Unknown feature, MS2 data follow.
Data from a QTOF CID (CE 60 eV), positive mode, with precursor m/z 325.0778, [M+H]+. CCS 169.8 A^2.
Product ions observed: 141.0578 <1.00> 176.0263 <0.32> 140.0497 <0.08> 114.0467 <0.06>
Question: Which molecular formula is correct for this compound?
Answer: C15H17ClN2O2S
Question: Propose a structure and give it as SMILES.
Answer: O=S1(=O)CCCC(NCc2c(Cl)ccc3cccnc23)C1
